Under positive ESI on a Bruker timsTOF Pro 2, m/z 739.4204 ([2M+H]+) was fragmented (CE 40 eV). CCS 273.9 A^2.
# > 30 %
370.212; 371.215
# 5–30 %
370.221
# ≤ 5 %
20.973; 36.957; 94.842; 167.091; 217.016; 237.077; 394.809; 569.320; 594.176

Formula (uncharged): C21H27N3O3
Write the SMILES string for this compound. COc1cnc2ccccc2c1C(=O)N1CCC(N2CCCOCC2)CC1
Identify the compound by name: 3-methoxy-4-[4-(1,4-oxazepan-4-yl)piperidine-1-carbonyl]quinoline
